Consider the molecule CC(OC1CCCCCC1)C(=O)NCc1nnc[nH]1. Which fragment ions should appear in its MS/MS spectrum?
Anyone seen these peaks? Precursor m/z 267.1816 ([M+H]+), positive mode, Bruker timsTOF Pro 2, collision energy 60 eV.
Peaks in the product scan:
M/Z                   relative abundance
70.041                6
82.040                100
99.066                10
Ion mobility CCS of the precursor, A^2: 169.3
